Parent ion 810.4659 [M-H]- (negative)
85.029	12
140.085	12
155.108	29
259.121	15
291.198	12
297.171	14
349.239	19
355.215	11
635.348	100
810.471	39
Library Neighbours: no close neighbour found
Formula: C43H65N5O10
Fragments: 259.121 C13H15N4O2-, 140.085 C8H12O2-, 85.029 C4H5O2-
Class: Organic oxygen compounds > Organooxygen compounds > Carbohydrates and carbohydrate conjugates
Smiles: CCC1OC(=O)C(C)C(=O)C(C)C(OC2OC(C)CC(N(C)C)C2O)C(C)(OC)CC(C)C(=O)C(C)C2N(CCCCn3cnc(-c4cccnc4)c3)C(=O)OC12C
Name: Telithromycin
Instrument: Orbitrap ID-X
Collision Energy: 20% (normalized)
